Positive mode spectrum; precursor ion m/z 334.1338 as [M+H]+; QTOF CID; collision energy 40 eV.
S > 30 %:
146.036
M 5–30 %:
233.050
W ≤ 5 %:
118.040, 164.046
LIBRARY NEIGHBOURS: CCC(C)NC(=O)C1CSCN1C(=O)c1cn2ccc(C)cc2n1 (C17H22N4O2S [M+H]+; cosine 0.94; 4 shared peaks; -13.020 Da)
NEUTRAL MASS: 333.1259
CANDIDATE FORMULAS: C12H20FN5O3S (-1.7 ppm), C15H19N5O2S (+1.7 ppm), C14H24ClN3O2S (-3.8 ppm), C11H19N5O7 (-5.8 ppm); 56 CHNOPSFCl formulas within 10 ppm
FORMULA: C15H19N5O2S
FRAGMENTS: 233.050 C10H9N4OS+; 146.036 C7H4N3O+
SMILES: CC(C)(C)NC(=O)C1CSCN1C(=O)c1cn2cccnc2n1
